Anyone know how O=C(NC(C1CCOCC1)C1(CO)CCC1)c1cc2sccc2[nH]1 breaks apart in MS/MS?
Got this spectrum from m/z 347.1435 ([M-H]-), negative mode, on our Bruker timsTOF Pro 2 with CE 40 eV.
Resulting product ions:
strong (>30%): 122.0069 [C6H4NS-] 347.1441 [C18H23N2O3S-] 261.0704 [C13H13N2O2S-]
medium (5-30%): 289.1016 [C15H17N2O2S-] 165.0118 [C7H5N2OS-] 231.0595 [C12H11N2OS-]
weak (<5%): 120.9995 [C6H3NS-] 234.0488 [C11H10N2O2S-]
